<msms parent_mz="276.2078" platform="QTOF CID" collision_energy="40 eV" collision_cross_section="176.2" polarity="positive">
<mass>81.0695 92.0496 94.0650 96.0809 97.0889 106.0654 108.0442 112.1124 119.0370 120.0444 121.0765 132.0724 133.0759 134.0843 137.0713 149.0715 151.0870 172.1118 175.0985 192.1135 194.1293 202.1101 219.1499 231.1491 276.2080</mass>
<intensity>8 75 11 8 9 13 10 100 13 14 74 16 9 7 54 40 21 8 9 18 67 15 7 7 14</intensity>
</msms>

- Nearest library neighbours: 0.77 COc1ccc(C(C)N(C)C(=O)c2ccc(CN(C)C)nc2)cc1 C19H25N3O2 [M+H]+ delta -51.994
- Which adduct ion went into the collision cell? [M+H]+
- Provide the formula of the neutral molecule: C16H25N3O
- Assigned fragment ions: 194.1293 C10H16N3O+, 137.0713 C7H9N2O+, 121.0765 C7H9N2+, 112.1124 C7H14N+, 92.0496 C6H6N+
- Which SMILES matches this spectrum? CC(N(C)C(=O)c1ccc(CN(C)C)nc1)C1(C)CC1
